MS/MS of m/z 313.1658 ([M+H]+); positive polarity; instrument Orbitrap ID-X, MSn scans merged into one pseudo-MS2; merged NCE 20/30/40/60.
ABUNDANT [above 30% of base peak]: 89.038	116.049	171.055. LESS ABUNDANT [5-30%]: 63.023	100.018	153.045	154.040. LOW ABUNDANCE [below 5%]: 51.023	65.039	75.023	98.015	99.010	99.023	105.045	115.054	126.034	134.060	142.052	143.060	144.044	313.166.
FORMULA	C17H20N4O2
FRAGMENTS	171.055 C10H7N2O+; 116.049 C8H6N+; 89.038 C7H5+
SMILES	CC(=O)N1CCC(NC(=O)c2ccccc2-c2cn[nH]c2)CC1
